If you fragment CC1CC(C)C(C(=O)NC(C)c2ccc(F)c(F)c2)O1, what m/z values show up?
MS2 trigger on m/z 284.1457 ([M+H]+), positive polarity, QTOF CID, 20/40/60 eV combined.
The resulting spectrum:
75.023 7 C6H3+
91.055 7 C7H7+
95.030 3 C6H4F+
99.081 62 C6H11O+
101.039 34 C8H5+
115.036 7 C6H5F2+
119.030 2 C8H4F+
121.045 14 C8H6F+
139.036 4 C8H5F2+
141.051 100 C8H7F2+
144.102 12 C7H14NO2+
Collision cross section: 236.7
